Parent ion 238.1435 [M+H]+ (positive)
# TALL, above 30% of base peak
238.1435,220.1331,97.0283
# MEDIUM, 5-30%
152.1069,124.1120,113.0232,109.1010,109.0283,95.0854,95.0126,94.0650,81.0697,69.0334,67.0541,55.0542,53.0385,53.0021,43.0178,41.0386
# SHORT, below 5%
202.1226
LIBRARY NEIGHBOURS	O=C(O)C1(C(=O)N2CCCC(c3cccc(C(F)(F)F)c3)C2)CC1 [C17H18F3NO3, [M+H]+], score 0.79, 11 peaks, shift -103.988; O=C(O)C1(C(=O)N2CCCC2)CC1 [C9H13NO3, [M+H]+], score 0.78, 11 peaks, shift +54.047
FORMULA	C13H19NO3
FRAGMENTS	220.1331 C13H18NO2+; 152.1069 C9H14NO+; 124.1120 C8H14N+; 109.1010 C8H13+; 97.0283 C5H5O2+; 69.0334 C4H5O+; 67.0541 C5H7+; 41.0386 C3H5+
GROUPS	carboxylic acid; amide; pyrrolidine
SMILES	C1CCCC2CN(C(=O)C3(C(=O)O)CC3)CC12
INSTRUMENT	Orbitrap ID-X, MSn scans merged into one pseudo-MS2
COLLISION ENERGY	stepped or merged NCE 20/30/40/60
